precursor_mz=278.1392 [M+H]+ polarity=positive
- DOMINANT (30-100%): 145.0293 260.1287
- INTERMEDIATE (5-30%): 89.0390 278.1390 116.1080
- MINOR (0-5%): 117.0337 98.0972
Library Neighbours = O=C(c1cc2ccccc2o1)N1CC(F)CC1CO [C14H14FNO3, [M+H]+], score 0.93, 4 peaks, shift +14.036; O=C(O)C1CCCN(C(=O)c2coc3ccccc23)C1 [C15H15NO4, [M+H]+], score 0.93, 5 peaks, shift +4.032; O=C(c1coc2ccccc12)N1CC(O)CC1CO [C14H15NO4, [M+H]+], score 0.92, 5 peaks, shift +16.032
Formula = C15H19NO4
Rdbe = 7
Name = N-[3-hydroxy-2-(hydroxymethyl)-2-methylpropyl]-N-methyl-1-benzofuran-3-carboxamide
Smiles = CN(CC(C)(CO)CO)C(=O)c1coc2ccccc12
Instrument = Bruker timsTOF Pro 2
Collision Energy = 20/40/60 eV combined
Ccs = 162.3
